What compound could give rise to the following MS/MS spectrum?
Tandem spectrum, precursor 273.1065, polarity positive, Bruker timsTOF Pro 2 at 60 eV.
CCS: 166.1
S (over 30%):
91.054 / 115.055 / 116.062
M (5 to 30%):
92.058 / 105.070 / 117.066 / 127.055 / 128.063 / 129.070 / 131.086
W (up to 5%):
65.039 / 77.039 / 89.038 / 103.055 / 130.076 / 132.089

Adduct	[M+H]+
Precursor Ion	C15H17N2OS+
Formula	C15H16N2OS
Rdbe	9
Groups	amide, benzene ring, thiazole
Smiles	c1c(C)cccc1C1(C(=O)NCc2nccs2)CC1
